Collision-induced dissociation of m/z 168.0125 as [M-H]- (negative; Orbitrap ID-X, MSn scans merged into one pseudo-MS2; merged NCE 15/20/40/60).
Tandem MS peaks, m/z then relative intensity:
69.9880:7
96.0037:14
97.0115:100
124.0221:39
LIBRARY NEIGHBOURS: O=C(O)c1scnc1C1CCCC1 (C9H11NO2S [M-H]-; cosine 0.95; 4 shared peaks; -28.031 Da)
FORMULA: C7H7NO2S
FRAGMENTS: 124.0221 C6H6NS-, 96.0037 C5H4S-
GROUPS: carboxylic acid; thiazole
SMILES: O=C(O)c1scnc1C1CC1
